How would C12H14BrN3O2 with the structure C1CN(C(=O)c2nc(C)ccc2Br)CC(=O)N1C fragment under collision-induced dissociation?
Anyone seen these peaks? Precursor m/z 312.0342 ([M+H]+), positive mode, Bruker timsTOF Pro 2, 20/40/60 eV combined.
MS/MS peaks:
mz,intensity,formula
90.035,183,C6H4N+
91.043,211,C6H5N+
142.949,173,
169.961,999,C6H5BrN+
187.971,67,
196.971,81,C7H6BrN2+
197.956,403,C7H5BrNO+
215.966,21,
240.997,232,C9H10BrN2O+
255.013,59,C10H12BrN2O+
268.046,58,C11H15BrN3+
284.040,34,C11H15BrN3O+
312.035,641,C12H15BrN3O2+
